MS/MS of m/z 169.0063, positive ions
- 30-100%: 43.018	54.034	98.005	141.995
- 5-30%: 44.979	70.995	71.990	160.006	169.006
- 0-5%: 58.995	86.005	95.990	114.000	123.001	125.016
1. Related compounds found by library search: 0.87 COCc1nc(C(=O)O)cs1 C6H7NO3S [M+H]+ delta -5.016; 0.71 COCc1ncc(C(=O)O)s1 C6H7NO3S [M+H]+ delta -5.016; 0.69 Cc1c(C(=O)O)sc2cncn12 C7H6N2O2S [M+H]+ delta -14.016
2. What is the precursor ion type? [M+H]+
3. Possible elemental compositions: C5H6ClFO3 (+0.4 ppm), C4H6FO4P (+1.5 ppm), C6H4N2O2S (-1.9 ppm)
4. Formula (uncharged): C6H4N2O2S
5. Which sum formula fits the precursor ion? C6H5N2O2S+
6. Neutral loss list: CH2O2 (formic acid (or H2O + CO)) to 123.001
7. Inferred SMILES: O=C(O)c1csc2cncn12
8. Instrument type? Orbitrap ID-X
9. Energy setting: NCE 45
